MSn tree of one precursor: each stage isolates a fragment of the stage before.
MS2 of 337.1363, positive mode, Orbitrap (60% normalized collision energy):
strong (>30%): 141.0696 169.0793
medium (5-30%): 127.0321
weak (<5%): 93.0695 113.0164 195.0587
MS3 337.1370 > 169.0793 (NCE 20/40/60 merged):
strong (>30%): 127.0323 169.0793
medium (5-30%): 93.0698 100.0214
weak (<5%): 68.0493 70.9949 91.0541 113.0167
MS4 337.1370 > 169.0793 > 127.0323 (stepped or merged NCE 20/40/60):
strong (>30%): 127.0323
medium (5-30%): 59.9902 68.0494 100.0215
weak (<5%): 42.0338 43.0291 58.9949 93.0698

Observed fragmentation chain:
C20H21N2OS+ -(C12H8O)-> C8H13N2S+ -(C3H6)-> C5H7N2S+
In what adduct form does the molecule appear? [M+H]+
Molecular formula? C20H20N2OS
Structure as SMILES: CC1CCc2nc(NC(=O)Cc3cccc4ccccc34)sc2C1
